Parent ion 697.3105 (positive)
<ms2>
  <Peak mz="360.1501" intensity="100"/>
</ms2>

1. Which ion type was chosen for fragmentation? [2M+Na]+
2. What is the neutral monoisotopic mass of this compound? 337.1602
3. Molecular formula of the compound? C17H21F2N3O2
4. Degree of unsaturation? 8
5. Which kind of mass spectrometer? Bruker timsTOF Pro 2
6. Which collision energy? 20/40/60 eV combined
7. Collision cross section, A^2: 240.8
